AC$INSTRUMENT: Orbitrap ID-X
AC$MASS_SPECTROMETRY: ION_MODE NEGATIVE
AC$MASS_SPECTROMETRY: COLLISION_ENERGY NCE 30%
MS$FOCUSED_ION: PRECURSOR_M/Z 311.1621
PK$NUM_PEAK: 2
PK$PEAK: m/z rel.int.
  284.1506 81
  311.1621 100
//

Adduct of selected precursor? [M-H]-. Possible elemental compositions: C21H22F2 (+1.3 ppm), C16H20N6O (-1.5 ppm), C14H29ClO5 (-3.1 ppm), C13H29FN2OS2 (-3.7 ppm), C18H29ClS (+4.9 ppm); 15 CHNOPSFCl formulas within 5 ppm. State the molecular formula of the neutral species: C16H20N6O. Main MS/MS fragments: 284.1506 C15H18N5O-. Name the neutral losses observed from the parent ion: CHN (hydrogen cyanide) to 284.1506. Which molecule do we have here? N-{1-[5-(PIPERIDIN-1-YL)PYRIMIDIN-4-YL]-1H-PYRAZOL-4-YL}CYCLOPROPANECARBOXAMIDE. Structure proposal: O=C(Nc1cnn(-c2ncncc2N2CCCCC2)c1)C1CC1.
